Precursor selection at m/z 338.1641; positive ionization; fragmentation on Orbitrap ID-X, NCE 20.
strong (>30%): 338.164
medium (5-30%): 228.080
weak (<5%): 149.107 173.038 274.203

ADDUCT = [M+H]+
FORMULA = C15H23N5O2S
FRAGMENTS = 228.080 C9H14N3O2S+
SMILES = CCn1cc(S(=O)(=O)N2CCCC(c3ccn(C)n3)C2)nc1C
